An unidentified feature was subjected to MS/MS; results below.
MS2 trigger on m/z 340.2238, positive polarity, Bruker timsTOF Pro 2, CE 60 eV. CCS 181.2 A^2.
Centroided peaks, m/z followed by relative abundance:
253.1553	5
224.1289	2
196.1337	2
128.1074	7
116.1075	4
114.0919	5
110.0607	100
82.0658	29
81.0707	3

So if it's [M+H]+, the molecule itself is 340.2238 - 1.0073 = 339.2165 Da.
Mass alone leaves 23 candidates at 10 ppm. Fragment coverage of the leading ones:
C17H29N3O4 +2.1 ppm, 100%
C15H26FN7O -5.2 ppm, 94%
C22H29NO2 -9.7 ppm, 95%
The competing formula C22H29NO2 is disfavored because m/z 253.1553, explained by C17H29N3O4 as C13H21N2O3+, is not a subformula ion of it.
Final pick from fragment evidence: C17H29N3O4, at +2.1 ppm, RDBE 5.
Subformula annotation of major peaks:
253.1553 C13H21N2O3+, loss of morpholine (C4H9NO)
128.1074 C7H14NO+, loss of C10H16N2O3
116.1075 C6H14NO+, loss of C11H16N2O3
114.0919 C6H12NO+, loss of C11H18N2O3
110.0607 C6H8NO+, loss of C11H22N2O3
82.0658 C5H8N+, loss of C12H22N2O4
Explained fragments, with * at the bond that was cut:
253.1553 *CCN1CC(C(=O)N2CCC(CO)CC2)CC1=O
128.1074 *CC1CCN(C(*)=O)CC1
82.0658 *C1CCN(*)CC1
So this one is 4-[4-(hydroxymethyl)piperidine-1-carbonyl]-1-[2-(morpholin-4-yl)ethyl]pyrrolidin-2-one, C17H29N3O4, with SMILES O=C1CC(C(=O)N2CCC(CO)CC2)CN1CCN1CCOCC1.
